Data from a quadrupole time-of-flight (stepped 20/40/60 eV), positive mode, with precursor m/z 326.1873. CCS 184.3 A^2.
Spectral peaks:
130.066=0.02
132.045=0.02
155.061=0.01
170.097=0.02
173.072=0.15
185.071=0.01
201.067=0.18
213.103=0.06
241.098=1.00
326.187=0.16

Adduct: [M+H]+
Formula: C19H23N3O2
Smiles: O=C(CCc1nc2ccccc2c(=O)n1C1CC1)NCC1CCC1
Name: N-(cyclobutylmethyl)-3-(3-cyclopropyl-4-oxo-3,4-dihydroquinazolin-2-yl)propanamide
